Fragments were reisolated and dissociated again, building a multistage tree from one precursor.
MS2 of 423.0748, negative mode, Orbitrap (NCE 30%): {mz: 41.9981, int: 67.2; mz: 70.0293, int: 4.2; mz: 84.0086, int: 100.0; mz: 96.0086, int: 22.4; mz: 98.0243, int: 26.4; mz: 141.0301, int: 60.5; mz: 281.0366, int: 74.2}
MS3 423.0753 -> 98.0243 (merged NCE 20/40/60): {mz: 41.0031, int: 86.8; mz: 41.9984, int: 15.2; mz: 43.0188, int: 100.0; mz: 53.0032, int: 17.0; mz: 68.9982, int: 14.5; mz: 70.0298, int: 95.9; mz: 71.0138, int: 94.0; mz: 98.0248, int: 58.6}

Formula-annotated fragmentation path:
C18H14F3N4O3S- -(C14H10F3N3OS)-> C4H4NO2-
ADDUCT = [M-H]-
FORMULA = C18H15F3N4O3S
SMILES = s1c(C(=O)NCC2CNC(=O)O2)cc2c(C)nn(-c3cccc(C(F)(F)F)c3)c12
